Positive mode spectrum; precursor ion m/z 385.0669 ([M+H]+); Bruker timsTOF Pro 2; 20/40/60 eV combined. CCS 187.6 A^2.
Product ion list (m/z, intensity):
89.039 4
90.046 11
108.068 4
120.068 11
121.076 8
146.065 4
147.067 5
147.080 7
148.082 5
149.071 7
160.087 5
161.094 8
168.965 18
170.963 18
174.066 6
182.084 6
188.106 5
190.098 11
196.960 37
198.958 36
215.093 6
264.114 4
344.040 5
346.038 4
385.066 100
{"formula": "C18H17BrN4O", "smiles": "Cc1ccc(Br)c(C(=O)Nc2ccc(-n3nc(C)cc3C)nc2)c1"}
